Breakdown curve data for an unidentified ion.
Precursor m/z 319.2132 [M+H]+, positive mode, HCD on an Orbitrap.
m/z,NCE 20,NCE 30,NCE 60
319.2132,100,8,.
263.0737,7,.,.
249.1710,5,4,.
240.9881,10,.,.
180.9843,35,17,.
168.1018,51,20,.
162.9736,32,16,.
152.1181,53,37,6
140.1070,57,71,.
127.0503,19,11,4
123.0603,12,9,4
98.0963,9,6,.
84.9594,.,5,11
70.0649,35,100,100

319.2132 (C17H27N4O2+) is most intense at low collision energy but is overtaken by 70.0649 (C4H8N+) at high collision energy.
formula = C17H26N4O2
smiles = CCCC(=O)N1CCCC1C(=O)N1CCC(c2nccn2C)C1
name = 1-{2-[3-(1-methyl-1H-imidazol-2-yl)pyrrolidine-1-carbonyl]pyrrolidin-1-yl}butan-1-one
